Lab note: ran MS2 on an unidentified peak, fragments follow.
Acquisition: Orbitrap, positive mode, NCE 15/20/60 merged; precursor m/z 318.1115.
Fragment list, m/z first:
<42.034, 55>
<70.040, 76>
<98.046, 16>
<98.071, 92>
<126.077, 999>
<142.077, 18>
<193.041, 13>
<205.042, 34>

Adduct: [M+H]+
Precursor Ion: C15H17ClN5O+
Fragments: 205.042 C12H10ClO+, 126.077 C4H8N5+
Formula: C15H16ClN5O
Groups: aniline nitrogen, benzene ring, furan, aryl chloride
Smiles: CCn1nnc(NCc2ccc(-c3cccc(Cl)c3C)o2)n1
